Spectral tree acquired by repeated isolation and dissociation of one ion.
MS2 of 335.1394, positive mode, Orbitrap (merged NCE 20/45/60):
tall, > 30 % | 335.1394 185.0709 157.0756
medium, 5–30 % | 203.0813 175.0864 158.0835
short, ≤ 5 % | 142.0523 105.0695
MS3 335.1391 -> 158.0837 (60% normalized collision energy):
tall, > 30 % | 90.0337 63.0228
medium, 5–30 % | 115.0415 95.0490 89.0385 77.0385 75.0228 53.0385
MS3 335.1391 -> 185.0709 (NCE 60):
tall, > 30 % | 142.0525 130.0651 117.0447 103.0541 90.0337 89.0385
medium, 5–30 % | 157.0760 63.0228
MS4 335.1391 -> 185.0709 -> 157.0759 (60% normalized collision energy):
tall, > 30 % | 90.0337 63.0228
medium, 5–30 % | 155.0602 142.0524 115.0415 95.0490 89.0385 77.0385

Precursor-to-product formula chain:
C20H19N2O3+ -(C10H9O3)-> C10H10N2+
C20H19N2O3+ -(C9H10O2)-> C11H9N2O+ -(CO)-> C10H9N2+
ADDUCT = [M+H]+
FORMULA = C20H18N2O3
SMILES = Cc1ccc(C(=O)COC(=O)c2ccc3nc(C)c(C)nc3c2)cc1
